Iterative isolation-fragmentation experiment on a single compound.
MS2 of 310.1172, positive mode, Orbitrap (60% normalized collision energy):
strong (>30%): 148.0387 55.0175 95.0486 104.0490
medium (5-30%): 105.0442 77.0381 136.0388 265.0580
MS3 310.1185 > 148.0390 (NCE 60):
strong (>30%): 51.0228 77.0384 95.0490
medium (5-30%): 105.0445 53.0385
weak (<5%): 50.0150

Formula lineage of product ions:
C17H16N3O3+ -(C9H10N2O)-> C8H6NO2+
- What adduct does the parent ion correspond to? [M+H]+
- Composition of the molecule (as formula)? C17H15N3O3
- Enter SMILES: O=C(CCn1c(=O)oc2ccccc21)NN=Cc1ccccc1
